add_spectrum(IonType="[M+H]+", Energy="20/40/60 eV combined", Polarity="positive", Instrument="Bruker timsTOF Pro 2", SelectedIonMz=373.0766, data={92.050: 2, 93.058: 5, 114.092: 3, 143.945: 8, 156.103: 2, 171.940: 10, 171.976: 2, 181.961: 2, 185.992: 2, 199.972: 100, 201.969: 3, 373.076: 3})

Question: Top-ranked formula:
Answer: C15H21BrN2O4
Question: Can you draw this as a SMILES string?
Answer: CCn1cc(Br)cc1C(=O)N(CCC(=O)O)C1CCOCC1
